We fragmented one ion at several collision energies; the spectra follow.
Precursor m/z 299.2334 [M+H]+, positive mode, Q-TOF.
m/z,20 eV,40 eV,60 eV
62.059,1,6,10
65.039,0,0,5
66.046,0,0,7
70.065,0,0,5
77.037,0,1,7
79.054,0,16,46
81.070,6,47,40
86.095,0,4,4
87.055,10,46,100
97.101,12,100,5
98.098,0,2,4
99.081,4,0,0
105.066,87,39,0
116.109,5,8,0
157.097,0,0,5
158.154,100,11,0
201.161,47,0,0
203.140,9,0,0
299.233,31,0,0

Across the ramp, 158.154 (C9H20NO+) is the base peak at the low end and 87.055 (C3H7N2O+) at the high end.
Question: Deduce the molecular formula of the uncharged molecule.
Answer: C16H30N2O3
Question: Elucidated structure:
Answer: C1(OCCNC(=O)NC(C)(CO)C2CC2)CCCCC1C
Question: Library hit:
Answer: 3-(2-cyclopropyl-1-hydroxypropan-2-yl)-1-{2-[(2-methylcyclohexyl)oxy]ethyl}urea
